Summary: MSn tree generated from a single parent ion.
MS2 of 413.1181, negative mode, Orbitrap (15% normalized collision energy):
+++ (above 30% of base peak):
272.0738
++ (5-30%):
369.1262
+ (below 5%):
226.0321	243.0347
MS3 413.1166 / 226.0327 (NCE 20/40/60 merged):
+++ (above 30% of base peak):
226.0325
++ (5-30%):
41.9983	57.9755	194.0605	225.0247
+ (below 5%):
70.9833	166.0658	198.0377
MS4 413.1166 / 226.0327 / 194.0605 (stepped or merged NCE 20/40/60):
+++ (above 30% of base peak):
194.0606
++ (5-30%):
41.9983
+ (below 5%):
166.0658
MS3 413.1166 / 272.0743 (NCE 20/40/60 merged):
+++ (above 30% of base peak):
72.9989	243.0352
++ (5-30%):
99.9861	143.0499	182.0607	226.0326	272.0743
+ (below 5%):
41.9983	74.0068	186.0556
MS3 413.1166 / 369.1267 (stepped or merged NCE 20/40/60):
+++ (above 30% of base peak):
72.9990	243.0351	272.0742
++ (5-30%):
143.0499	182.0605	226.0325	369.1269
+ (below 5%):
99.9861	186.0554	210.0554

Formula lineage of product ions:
C21H21N2O5S-, minus C6H7NO3 gives C15H14NO2S-
C21H21N2O5S-, minus CO2 gives C20H21N2O3S-
Which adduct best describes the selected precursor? [M-H]-
Provide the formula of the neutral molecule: C21H22N2O5S
SMILES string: C1(NC(=O)c2c(OCC)ccc3ccccc23)C(=O)N2C1SC(C)(C)C2C(=O)O
What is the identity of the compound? nafcillin
